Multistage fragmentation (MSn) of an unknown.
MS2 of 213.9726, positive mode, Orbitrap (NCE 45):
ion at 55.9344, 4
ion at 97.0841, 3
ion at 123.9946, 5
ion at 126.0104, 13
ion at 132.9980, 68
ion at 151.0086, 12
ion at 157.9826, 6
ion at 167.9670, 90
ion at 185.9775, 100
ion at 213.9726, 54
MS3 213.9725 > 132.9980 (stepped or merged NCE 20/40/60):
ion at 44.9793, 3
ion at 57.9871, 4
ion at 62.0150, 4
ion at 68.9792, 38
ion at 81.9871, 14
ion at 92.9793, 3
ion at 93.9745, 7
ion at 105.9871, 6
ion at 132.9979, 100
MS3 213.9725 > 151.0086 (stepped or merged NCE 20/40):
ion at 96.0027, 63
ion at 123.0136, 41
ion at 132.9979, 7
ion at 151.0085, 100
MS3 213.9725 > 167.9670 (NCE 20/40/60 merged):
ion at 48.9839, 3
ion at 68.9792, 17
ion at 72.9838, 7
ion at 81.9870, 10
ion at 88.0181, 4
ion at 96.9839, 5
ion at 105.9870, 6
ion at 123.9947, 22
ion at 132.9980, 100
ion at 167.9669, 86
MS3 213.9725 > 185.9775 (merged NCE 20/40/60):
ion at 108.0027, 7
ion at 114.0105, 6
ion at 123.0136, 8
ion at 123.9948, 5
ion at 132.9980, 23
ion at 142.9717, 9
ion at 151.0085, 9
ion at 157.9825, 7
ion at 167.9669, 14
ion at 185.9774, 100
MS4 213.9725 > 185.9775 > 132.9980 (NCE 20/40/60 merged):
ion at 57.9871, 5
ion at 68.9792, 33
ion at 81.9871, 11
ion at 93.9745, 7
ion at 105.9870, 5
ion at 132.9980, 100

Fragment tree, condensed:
C8H5ClNO2S+ -(CH2ClO2)-> C7H3NS+
C8H5ClNO2S+ -(CClO)-> C7H5NOS+
C8H5ClNO2S+ -(CH2O2)-> C7H3ClNS+
C8H5ClNO2S+ -(CO)-> C7H5ClNOS+ -(ClH2O)-> C7H3NS+
What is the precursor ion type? [M+H]+. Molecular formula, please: C8H4ClNO2S. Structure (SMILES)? c1c(Cl)ccc2sc(C(=O)O)nc12.
